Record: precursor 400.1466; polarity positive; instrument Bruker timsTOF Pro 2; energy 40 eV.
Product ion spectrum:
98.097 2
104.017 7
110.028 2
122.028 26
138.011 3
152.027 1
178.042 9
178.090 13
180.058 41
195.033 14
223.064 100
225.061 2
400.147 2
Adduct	[M+H]+
Neutral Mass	399.1383
Precursor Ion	C18H27ClN3O3S+
Fragments	223.064 C11H12ClN2O+, 195.033 C9H8ClN2O+, 178.090 C7H16NO2S+, 178.042 C10H9ClN+, 122.028 C3H8NO2S+
Formula	C18H26ClN3O3S
Smiles	CC1(C)CCN(C(=O)NC2CCN(c3ccc(Cl)cc3)C2)CCS1(=O)=O
